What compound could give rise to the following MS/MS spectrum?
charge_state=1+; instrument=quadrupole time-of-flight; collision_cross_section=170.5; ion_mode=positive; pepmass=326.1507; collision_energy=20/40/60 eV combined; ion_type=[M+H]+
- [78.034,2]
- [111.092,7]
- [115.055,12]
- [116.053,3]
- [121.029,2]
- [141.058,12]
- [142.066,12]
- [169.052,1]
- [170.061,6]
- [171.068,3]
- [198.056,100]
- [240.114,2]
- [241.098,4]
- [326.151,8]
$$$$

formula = C18H19N3O3
smiles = N1CCN(C(=O)c2ccc(Oc3cccnc3)cc2)C(C)CC1=O
